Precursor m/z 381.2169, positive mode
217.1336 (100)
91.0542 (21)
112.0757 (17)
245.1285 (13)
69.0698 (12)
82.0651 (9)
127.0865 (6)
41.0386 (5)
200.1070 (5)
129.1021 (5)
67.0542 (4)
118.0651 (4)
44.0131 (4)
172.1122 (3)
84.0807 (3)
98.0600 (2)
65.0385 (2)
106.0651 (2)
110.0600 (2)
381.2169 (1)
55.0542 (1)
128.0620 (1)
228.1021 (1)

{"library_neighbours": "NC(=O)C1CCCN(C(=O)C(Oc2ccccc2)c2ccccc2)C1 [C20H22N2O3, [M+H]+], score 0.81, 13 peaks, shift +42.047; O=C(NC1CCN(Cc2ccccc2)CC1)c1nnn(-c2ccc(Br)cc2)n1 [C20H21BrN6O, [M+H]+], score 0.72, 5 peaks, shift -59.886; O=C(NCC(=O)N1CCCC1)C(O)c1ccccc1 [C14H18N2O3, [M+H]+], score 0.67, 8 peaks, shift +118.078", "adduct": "[M+H]+", "formula": "C23H28N2O3", "diagnostic_ions": "91.0542 = benzyl/tropylium", "smiles": "CC(C)c1cccc(OC(C(=O)N2CCC(C(N)=O)CC2)c2ccccc2)c1", "instrument": "Orbitrap ID-X, MSn scans merged into one pseudo-MS2", "collision_energy": "stepped or merged NCE 15/20/40/60"}
